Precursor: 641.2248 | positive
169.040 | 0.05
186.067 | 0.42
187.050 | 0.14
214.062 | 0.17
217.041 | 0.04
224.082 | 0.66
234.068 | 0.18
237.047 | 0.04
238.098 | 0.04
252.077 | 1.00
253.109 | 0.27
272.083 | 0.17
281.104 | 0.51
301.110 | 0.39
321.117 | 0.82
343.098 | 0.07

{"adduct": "[2M+H]+", "formula": "C15H14F2N4O2", "precursor_ion": "C30H29F4N8O4+", "fragments": "272.083 C14H11FN3O2+; 252.077 C14H10N3O2+; 237.047 C11H7F2N2O2+; 224.082 C13H10N3O+; 214.062 C11H8N3O2+; 187.050 C10H7N2O2+; 186.067 C10H8N3O+; 169.040 C10H5N2O+", "groups": "amide, nitrile, benzene ring, pyrazole", "smiles": "CC(C#N)CNC(=O)c1c[nH]nc1-c1cccc(OC(F)F)c1", "instrument": "Bruker timsTOF Pro 2", "collision_energy": "40 eV", "ccs": "239.5"}
